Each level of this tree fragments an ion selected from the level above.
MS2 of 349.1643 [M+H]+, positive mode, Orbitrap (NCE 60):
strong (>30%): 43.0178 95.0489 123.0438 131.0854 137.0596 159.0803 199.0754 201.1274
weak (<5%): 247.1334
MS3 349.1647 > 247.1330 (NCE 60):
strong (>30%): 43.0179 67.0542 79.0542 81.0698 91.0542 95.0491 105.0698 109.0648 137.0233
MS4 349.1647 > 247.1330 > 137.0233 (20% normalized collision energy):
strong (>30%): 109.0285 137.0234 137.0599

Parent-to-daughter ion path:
C19H25O6+ -(C4H6O3)-> C15H19O3+ -(C8H14)-> C7H5O3+
Give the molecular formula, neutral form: C19H24O6. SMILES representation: o1cc(C)c2c1C(=O)C1C(OC(C)=O)CCC(C)C1(C)C2OC(C)=O.
